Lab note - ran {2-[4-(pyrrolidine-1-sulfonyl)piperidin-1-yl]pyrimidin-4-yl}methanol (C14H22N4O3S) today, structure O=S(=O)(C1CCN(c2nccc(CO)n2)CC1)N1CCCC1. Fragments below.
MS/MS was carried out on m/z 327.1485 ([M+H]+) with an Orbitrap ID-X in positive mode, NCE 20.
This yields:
{"msms": [[327.148, 0.26], [256.075, 0.40], [192.113, 1.00], [138.066, 0.11]]}
